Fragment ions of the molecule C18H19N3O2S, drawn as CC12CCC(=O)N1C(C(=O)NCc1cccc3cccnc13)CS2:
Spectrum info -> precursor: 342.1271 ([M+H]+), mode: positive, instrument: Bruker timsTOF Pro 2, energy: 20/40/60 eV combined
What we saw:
strong (>30%): 342.1279 142.0657
medium (5-30%): 324.1171 174.0378 156.0483 141.0578 128.0532 115.0545 94.0658
weak (<5%): 159.0923 122.0606 116.0513
